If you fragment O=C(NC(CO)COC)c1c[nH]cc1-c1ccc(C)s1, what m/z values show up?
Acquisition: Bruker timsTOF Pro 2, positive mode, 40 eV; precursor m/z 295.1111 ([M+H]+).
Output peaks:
- 117.058 3.1
- 118.065 3.9
- 118.068 3.9
- 135.027 8.4
- 146.062 4.5
- 162.038 32.6
- 185.061 2.5
- 189.049 9.1
- 190.033 100.0
